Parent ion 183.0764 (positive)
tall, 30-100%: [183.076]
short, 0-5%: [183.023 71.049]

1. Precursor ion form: [M+H]+
2. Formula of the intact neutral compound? C8H10N2O3
3. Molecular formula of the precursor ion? C8H11N2O3+
4. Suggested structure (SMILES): O=C(O)c1cn(C2CCOC2)cn1
5. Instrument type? Orbitrap ID-X
6. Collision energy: NCE 20
